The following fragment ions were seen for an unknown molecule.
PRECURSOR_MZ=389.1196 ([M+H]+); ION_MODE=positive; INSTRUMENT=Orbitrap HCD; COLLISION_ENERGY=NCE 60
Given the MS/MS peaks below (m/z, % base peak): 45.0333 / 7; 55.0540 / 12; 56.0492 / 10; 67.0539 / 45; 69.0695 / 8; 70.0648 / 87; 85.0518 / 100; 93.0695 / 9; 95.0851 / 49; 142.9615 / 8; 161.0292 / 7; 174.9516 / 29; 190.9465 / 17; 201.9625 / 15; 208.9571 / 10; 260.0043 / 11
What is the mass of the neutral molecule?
388.1127
Which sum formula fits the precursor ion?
C16H25N2O5S2+
To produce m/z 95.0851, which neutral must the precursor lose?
C9H14N2O5S2
Informative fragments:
70.0648 = pyrrolinium (proline/pyrrolidine immonium)
Candidate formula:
C16H24N2O5S2
Which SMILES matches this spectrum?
CC(O)CC1CCCN1C(=O)c1sccc1S(=O)(=O)N1CCOCC1
